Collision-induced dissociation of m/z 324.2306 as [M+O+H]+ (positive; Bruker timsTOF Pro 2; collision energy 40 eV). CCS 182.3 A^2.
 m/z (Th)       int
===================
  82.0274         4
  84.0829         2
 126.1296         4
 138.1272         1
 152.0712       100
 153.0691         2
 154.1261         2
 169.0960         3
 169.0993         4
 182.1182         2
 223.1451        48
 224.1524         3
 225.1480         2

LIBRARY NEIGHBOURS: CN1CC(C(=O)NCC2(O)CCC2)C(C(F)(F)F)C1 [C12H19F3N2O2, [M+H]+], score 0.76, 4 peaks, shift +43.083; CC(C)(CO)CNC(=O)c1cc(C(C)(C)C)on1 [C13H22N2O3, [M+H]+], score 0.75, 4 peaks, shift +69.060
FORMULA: C17H29N3O2
PRECURSOR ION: C17H30N3O3+
NAME: 3-methyl-N-[2-methyl-3-(piperidin-1-yl)propyl]-5-(propan-2-yl)-1,2-oxazole-4-carboxamide
SMILES: Cc1noc(C(C)C)c1C(=O)NCC(C)CN1CCCCC1
